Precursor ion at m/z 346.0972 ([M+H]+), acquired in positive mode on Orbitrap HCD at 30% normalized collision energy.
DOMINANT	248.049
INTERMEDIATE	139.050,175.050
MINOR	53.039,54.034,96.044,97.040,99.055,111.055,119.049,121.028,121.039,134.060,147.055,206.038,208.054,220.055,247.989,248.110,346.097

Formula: C15H15N5O3S. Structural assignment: c1(-c2ccc(O)cc2)nnc(SCC(=O)Nc2cc(C)on2)n1C.
